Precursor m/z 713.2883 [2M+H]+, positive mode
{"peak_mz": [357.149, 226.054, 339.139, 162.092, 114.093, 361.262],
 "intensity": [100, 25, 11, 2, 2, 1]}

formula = C16H24N2O5S
rdbe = 6
smiles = CC(C)NS(=O)(=O)c1ccc(C(=O)N2CCC(CO)C(O)C2)cc1
instrument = Bruker timsTOF Pro 2
collision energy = 20/40/60 eV combined
ccs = 256.2
